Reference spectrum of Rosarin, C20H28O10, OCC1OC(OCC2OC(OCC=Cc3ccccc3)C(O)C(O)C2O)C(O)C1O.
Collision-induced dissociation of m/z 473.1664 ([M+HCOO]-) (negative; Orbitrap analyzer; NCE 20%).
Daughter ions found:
strong (>30%): 44.9976 89.0237 125.0236 131.0341 149.0446 161.0446 293.0867 427.1600
medium (5-30%): 59.0132 71.0132 101.0237 113.0237 473.1651
weak (<5%): 119.0342 143.0342 159.0291 233.0646 295.1169
